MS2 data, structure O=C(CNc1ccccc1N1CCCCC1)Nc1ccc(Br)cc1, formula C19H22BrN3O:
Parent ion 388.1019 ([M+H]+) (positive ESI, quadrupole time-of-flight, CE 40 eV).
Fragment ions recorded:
- strong, > 30 %: 173.1080 189.1395
- medium, 5–30 %: 119.0606 133.0767 146.0843 174.1153 176.1315
- weak, ≤ 5 %: 120.0681 132.0702 145.0767 147.0920 161.1078 388.1002
